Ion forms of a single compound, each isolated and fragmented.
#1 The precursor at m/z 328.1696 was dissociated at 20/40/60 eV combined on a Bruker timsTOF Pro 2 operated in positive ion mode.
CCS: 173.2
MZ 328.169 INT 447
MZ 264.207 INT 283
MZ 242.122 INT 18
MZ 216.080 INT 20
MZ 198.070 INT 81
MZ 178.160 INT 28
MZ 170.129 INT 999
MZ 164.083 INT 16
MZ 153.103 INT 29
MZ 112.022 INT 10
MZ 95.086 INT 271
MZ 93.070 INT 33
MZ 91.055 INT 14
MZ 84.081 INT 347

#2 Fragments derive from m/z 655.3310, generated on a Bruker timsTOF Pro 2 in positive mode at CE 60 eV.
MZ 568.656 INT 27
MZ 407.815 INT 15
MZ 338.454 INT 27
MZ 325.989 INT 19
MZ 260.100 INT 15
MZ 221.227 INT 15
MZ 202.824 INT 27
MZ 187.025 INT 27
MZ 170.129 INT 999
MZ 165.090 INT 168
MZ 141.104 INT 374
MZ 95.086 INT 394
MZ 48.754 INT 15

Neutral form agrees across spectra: 327.1623 from 328.1696 as [M+H]+, 327.1619 from 655.3310 as [2M+H]+.
Elemental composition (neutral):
C15H25N3O3S
What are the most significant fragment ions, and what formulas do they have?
from the [M+H]+ precursor, 198.070 C8H12N3OS+, 170.129 C8H16N3O+, 95.086 C7H11+, 93.070 C7H9+, 84.081 C5H10N+
Canonical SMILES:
S(=O)(=O)(C1CC2CCCC21)N1CCCC(N2CCNC2=O)C1
